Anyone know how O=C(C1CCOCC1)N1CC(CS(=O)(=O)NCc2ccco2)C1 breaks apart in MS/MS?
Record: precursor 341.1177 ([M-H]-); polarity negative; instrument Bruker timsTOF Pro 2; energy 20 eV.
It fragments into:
high [30-100%] | 128.071 [C6H10NO2-] 277.154 341.117 [C15H21N2O5S-]
mid [5-30%] | 64.969 [HO2S-] 136.078
Collision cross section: 199.9
